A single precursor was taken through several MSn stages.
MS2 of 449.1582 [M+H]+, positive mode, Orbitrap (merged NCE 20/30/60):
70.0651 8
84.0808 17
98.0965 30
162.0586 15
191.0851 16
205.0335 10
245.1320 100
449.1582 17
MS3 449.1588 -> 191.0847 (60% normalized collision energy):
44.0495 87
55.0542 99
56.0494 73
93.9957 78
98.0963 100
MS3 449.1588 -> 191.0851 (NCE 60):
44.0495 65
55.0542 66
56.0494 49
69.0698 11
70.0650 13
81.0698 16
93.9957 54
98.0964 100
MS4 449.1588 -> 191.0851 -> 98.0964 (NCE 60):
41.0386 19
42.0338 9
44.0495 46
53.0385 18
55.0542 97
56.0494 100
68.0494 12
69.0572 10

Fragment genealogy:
C17H24F3N6O3S+ -(C10H9F3N4O)-> C7H15N2O2S+
FORMULA: C17H23F3N6O3S
SMILES: O=S(=O)(N1CCCCCC1)N1CCC(COc2ccc3nnc(C(F)(F)F)n3n2)C1
